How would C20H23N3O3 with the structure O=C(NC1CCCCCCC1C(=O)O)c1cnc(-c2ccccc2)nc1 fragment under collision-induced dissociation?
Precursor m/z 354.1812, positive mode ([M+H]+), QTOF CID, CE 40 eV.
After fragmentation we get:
#1 183.0558; 100 <C11H7N2O+>
#2 200.0823; 40 <C11H10N3O+>
#3 226.0621; 33
#4 354.1821; 28 <C20H24N3O3+>
#5 185.0717; 23 <C11H9N2O+>
#6 155.0610; 8 <C10H7N2+>
#7 157.0767; 7 <C10H9N2+>
#8 201.0669; 7
#9 104.0509; 4
#10 170.1182; 3 <C9H16NO2+>
#11 205.1347; 3
#12 82.0297; 3 <C4H4NO+>
